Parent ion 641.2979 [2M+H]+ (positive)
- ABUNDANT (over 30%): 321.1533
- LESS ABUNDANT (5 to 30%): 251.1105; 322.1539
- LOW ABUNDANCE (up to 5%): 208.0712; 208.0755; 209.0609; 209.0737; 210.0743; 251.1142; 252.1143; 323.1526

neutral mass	320.1449
formula	C16H18F2N4O
precursor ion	C32H37F4N8O2+
groups	amide; benzene ring; aryl fluoride
name	1-{3-[(2,6-difluorophenyl)methyl]-5H,6H,7H,8H-[1,2,4]triazolo[4,3-a]pyrazin-7-yl}-2-methylpropan-1-one
smiles	c1ccc(F)c(Cc2nnc3n2CCN(C(=O)C(C)C)C3)c1F
instrument	Bruker timsTOF Pro 2
collision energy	20/40/60 eV combined
ccs	251.9
